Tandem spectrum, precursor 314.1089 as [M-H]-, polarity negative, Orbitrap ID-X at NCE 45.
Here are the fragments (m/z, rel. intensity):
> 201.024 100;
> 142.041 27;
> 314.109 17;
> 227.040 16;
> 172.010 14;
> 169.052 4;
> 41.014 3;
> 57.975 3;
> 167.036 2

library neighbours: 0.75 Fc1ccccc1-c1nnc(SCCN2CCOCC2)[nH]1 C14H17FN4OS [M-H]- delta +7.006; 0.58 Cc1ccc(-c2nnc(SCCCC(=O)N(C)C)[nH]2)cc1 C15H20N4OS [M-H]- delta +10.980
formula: C15H17N5OS
fragments: 227.040 C11H7N4S-; 201.024 C9H5N4S-; 169.052 C9H5N4-
neutral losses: C4H9NO (morpholine) to 227.040
smiles: c1ccc2c(c1)[nH]c1nc(SCCN3CCOCC3)nnc12
